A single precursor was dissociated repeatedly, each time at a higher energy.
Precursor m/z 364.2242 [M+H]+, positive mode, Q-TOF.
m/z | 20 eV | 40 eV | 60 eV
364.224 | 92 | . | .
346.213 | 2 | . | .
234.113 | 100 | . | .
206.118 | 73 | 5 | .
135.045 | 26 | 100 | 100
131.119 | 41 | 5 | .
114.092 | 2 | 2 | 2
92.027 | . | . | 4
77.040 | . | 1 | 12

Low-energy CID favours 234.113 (C13H16NO3+), whereas high-energy CID favours 135.045 (C8H7O2+).
1. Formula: C19H29N3O4
2. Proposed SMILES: COc1ccccc1C(=O)NC(C(=O)NCC1CN(C)CCO1)C(C)C
